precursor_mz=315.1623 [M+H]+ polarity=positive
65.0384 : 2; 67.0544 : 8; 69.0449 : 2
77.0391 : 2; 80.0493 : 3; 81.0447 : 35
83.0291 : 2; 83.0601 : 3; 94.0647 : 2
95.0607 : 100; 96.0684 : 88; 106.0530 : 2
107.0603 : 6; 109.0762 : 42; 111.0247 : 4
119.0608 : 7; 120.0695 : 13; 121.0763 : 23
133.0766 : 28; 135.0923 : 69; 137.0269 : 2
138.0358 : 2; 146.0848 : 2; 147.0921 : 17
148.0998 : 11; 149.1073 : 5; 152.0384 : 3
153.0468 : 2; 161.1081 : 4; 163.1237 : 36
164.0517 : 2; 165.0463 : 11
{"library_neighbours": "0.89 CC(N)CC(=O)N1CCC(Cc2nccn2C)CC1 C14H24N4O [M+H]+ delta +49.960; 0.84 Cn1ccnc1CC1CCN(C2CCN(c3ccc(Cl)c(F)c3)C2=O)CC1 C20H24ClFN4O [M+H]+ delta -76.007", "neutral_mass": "314.1543", "formula": "C17H19FN4O", "fragments": "109.0762 C6H9N2+, 96.0684 C5H8N2+, 95.0607 C5H7N2+", "name": "5-fluoro-2-{4-[(1-methyl-1H-imidazol-2-yl)methyl]piperidin-1-yl}-1,3-benzoxazole", "smiles": "o1c(N2CCC(Cc3nccn3C)CC2)nc2cc(F)ccc12", "instrument": "Bruker timsTOF Pro 2", "collision_energy": "60 eV", "ccs": "169.7"}
